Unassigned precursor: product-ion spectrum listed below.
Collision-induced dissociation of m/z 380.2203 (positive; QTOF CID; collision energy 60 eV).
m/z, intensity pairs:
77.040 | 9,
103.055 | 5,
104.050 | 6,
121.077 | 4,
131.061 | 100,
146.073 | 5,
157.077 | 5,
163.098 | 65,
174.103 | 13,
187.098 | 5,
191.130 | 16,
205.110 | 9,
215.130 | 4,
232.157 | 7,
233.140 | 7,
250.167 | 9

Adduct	[M+H]+
Formula	C20H25N7O
Groups	amide, secondary amine, aniline nitrogen, benzene ring, pyrrolidine, pyrazole, pyrimidine
Smiles	CNC(=O)c1nc(C)c(C)c(N2CCC(NCc3cccc4cn[nH]c34)C2)n1
